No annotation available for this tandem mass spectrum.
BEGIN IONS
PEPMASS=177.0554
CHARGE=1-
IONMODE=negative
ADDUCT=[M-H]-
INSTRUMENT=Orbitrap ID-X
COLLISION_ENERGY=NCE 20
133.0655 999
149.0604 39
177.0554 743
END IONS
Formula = C10H10O3
Smiles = CC1c2ccccc2OC1C(=O)O
